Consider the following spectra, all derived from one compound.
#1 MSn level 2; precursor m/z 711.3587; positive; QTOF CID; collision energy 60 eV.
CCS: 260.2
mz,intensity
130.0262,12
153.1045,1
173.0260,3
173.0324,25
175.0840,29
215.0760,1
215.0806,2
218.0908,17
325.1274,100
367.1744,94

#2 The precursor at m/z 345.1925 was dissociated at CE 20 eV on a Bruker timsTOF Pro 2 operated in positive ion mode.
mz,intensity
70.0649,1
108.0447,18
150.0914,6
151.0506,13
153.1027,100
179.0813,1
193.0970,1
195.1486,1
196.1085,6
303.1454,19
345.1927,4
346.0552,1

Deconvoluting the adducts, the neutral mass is 344.1847 from 711.3587 as [2M+Na]+; 344.1852 from 345.1925 as [M+H]+.
Formula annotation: C18H24N4O3
Main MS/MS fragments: from the [M+H]+ precursor, 303.1454 C15H19N4O3+, 196.1085 C9H14N3O2+, 153.1027 C8H13N2O+, 151.0506 C7H7N2O2+, 108.0447 C6H6NO+
In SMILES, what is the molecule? Cc1cc(C2CCCN2C(=O)NCc2cccnc2OC(C)C)on1
